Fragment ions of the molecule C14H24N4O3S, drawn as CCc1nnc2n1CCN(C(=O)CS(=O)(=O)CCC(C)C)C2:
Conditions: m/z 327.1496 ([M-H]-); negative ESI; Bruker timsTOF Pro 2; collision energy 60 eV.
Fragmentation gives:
DOMINANT [> 30 %]: m/z 63.9623 [O2S-] 78.9857 [CH3O2S-] 109.0642
INTERMEDIATE [5–30 %]: m/z 103.9566 [C2O3S-]
CCS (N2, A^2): 180.6
